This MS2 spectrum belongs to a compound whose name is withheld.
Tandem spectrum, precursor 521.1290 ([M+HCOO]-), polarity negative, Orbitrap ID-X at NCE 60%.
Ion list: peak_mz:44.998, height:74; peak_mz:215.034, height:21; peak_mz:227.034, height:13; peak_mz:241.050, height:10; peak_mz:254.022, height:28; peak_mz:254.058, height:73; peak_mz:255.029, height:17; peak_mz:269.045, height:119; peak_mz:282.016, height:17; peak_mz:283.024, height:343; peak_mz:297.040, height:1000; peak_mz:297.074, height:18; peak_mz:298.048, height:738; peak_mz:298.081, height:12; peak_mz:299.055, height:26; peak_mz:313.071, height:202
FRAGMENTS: 313.071 C17H13O6-; 298.048 C16H10O6-; 297.040 C16H9O6-; 269.045 C15H9O5-; 254.058 C15H10O4-; 44.998 CHO2-
FORMULA: C23H24O11
RDBE: 12
GROUPS: phenol, alcohol, methoxy, glycoside, benzene ring
NAME: linaroside
SMILES: COc1ccc(-c2cc(=O)c3c(O)c(OC)c(OC4OC(CO)C(O)C(O)C4O)cc3o2)cc1
REPORTED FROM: Linaria sessilis, Linaria kokanica, Lantana camara, among others
